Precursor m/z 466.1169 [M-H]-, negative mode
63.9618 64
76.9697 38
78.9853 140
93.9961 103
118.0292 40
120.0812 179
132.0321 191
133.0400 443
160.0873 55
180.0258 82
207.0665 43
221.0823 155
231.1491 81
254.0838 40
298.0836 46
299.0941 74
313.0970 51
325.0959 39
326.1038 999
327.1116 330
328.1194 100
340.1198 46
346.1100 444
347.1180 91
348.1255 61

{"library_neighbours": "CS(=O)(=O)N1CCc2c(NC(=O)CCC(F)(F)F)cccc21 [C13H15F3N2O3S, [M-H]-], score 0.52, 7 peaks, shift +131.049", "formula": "C20H20F3N5O3S", "smiles": "c1cc(Nc2ncc(C(F)(F)F)c(NCc3cccc(N(C)S(C)(=O)=O)c3)n2)ccc1O", "instrument": "Orbitrap ID-X", "collision_energy": "NCE 60"}
